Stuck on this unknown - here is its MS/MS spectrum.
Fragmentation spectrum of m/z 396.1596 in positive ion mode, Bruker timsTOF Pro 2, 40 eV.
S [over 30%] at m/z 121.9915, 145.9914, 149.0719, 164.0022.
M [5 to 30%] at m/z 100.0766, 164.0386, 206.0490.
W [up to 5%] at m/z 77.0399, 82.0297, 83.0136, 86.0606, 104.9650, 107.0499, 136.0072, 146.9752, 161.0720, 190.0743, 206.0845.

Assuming [M+H]+, subtracting the adduct gives 396.1596 - 1.0073 = 395.1523 Da for the neutral.
formula_candidates=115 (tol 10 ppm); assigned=C18H25N3O5S; error=+2.1 ppm; rdbe=8
Fragment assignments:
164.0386 C5H10NO3S+, loss of C13H16N2O2
149.0719 C8H9N2O+, loss of C10H17NO4S
145.9914 C4H4NO3S+, loss of C14H22N2O2
100.0766 C5H10NO+, loss of C13H16N2O4S
Candidate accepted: COc1cccc(-c2noc(CS(=O)(=O)CC(=O)N(C(C)C)C(C)C)n2)c1, C18H25N3O5S.
